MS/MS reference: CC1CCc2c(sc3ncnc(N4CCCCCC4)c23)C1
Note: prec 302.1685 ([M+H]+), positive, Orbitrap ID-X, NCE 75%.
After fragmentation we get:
  55.054(100)
  178.043(84)
  302.169(78)
  220.090(63)
  62.018(59)
  232.090(59)
  260.122(54)
  203.064(43)
